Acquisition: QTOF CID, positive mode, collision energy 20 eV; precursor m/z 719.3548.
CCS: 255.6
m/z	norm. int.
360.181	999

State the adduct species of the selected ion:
[2M+H]+
What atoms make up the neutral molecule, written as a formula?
C20H25NO5
Which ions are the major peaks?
360.181 C20H26NO5+
